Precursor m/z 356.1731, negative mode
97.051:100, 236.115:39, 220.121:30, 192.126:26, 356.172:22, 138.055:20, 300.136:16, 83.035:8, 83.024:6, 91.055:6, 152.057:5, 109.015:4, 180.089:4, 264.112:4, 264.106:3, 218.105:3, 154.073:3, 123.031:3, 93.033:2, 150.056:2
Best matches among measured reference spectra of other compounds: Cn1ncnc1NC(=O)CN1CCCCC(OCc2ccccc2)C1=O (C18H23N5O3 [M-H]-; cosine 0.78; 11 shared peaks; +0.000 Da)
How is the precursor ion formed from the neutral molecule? [M-H]-
From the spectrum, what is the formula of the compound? C18H23N5O3
Molecular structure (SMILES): Cn1cnnc1NC(=O)CN1CCCCC(OCc2ccccc2)C1=O
Which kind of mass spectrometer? Bruker timsTOF Pro 2
Which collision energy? 40 eV
CCS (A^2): 187.9
